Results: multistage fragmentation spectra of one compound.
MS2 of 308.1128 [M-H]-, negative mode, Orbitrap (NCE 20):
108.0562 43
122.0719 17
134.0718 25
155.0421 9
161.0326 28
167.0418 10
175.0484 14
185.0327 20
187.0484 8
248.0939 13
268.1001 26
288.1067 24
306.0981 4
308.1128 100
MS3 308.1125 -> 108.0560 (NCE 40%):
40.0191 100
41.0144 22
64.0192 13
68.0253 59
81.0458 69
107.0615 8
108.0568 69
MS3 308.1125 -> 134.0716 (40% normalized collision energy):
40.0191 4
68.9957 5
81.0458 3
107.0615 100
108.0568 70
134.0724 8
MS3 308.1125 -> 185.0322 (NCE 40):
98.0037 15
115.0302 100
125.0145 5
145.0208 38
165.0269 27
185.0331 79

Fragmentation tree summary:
C14H13F3N5- -(C9H7F3N2)-> C5H6N3-
C14H13F3N5- -(C7H5F3N2)-> C7H8N3-
C14H13F3N5- -(C6H9N3)-> C8H4F3N2-
Formula: C14H14F3N5
Smiles: c1c(C)ncnc1NC1CN(c2cc(C(F)(F)F)ccn2)C1
